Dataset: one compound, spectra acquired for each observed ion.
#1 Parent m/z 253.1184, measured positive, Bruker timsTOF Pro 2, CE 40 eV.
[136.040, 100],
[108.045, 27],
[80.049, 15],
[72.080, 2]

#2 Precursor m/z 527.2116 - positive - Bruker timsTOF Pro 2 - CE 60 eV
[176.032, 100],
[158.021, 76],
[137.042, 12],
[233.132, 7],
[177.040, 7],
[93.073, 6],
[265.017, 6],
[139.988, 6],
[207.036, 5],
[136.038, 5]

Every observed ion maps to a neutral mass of 252.1111 from 253.1184 as [M+H]+; 252.1112 from 527.2116 as [2M+Na]+.
1. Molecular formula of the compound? C12H16N2O4
2. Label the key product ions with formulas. from the [2M+Na]+ precursor, 158.021 C7H5NNaO2+, 139.988 C7HNaO2+, 136.038 C5H7NNaO2+
3. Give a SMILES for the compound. CCCN(CC(=O)O)C(=O)c1ccc(C)[nH]c1=O
